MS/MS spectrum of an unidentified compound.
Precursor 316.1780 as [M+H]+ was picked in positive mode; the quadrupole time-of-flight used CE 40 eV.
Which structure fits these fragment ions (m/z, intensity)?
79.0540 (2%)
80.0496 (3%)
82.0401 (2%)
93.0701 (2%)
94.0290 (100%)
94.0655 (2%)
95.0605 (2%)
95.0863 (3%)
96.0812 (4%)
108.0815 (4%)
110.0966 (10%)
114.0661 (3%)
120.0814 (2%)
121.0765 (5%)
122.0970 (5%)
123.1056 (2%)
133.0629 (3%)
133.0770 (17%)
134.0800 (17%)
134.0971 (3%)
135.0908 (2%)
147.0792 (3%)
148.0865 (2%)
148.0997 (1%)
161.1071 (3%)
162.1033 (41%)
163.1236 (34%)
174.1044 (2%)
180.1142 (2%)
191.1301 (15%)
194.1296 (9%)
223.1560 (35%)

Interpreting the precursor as [M+H]+ gives M = 316.1780 - 1.0073, i.e. 315.1707 Da.
22 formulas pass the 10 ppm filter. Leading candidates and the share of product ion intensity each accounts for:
C13H22FN5O3 +0.2 ppm, 100%
C16H21N5O2 +3.8 ppm, 100%
C11H22ClN9 +6.5 ppm, 95%
C13H25N5O2S -6.9 ppm, 99%
C11H19F2N9 -7.7 ppm, 95%
Rather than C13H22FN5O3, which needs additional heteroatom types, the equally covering C16H21N5O2 is selected (+3.8 ppm, RDBE 9).
Top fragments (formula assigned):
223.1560 C11H19N4O+, loss of C5H3NO
194.1296 C10H16N3O+, loss of C6H6N2O
191.1301 C10H15N4+, loss of C6H7NO2
163.1236 C10H15N2+, loss of C6H7N3O2
162.1033 C9H12N3+, loss of C7H10N2O2
133.0770 C8H9N2+, loss of C8H13N3O2
122.0970 C8H12N+, loss of C8H10N4O2
110.0966 C7H12N+, loss of C9H10N4O2
94.0290 C5H4NO+, loss of C11H18N4O
Here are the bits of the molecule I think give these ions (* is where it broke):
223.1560 *N1CC(c2nc(COC)n[nH]2)C(C2CC2)C1
191.1301 *Cc1n[nH]c(C2CN(*)CC2C2CC2)n1
110.0966 *C1CN(*)CC1C1CC1
94.0290 *C(=O)c1cc[nH]c1
Compound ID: 5-[(3R,4R)-4-cyclopropyl-1-(1H-pyrrole-3-carbonyl)pyrrolidin-3-yl]-3-(methoxymethyl)-1H-1,2,4-triazole; molecular formula C16H21N5O2; SMILES COCc1n[nH]c(C2CN(C(=O)c3cc[nH]c3)CC2C2CC2)n1
